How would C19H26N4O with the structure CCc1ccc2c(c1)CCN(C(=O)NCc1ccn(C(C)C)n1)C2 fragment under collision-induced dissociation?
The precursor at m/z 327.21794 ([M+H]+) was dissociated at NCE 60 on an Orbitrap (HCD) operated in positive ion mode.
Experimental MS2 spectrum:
70.06480 : 4 | 81.04436 : 100 [C4H5N2+] | 99.05492 : 3 [C4H7N2O+] | 105.06948 : 5 [C8H9+] | 117.06941 : 11 [C9H9+] | 123.09130 : 30 [C7H11N2+] | 130.07689 : 3 [C10H10+] | 133.08865 : 3 [C9H11N+] | 133.10088 : 10 [C10H13+] | 142.06488 : 8 [C10H8N+] | 145.10075 : 8 [C11H13+] | 159.06717 : 3 | 160.07533 : 8 [C10H10NO+] | 162.12730 : 9 [C11H16N+] | 170.09650 : 3 [C12H12N+]
